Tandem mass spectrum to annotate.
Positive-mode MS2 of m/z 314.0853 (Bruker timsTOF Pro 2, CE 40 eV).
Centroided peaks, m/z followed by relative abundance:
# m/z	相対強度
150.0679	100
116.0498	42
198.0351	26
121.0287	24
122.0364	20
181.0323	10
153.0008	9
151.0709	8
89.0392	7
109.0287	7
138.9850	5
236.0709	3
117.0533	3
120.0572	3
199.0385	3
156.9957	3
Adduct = [M+H]+
Neutral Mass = 313.0773
Precursor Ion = C17H16NO3S+
Fragments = 181.0323 C9H9O2S+; 153.0008 C7H5O2S+; 150.0679 C9H10O2+; 122.0364 C7H6O2+; 121.0287 C7H5O2+; 116.0498 C8H6N+; 109.0287 C6H5O2+; 89.0392 C7H5+
Formula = C17H15NO3S
Rdbe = 11
Groups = nitrile; benzene ring
Smiles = N#Cc1ccc(CS(=O)c2ccc3c(c2)OCCCO3)cc1
